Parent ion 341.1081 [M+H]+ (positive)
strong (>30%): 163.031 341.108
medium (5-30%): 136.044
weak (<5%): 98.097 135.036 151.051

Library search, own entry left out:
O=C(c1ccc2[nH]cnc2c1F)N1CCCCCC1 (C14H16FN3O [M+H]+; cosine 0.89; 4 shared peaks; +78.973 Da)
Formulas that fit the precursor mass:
C14H17FN4O3S (+0.8 ppm), C9H18ClFN8OS (+3.4 ppm), C13H21FO7S (+4.8 ppm); 43 CHNOPSFCl formulas within 5 ppm
Which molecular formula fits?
C14H17FN4O3S
Which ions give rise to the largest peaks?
163.031 C8H4FN2O+
Elucidated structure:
NS(=O)(=O)CC1CCCN(C(=O)c2cc3nc[nH]c3cc2F)C1
Instrument:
Orbitrap ID-X
Collision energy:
NCE 15/20/30/60 merged
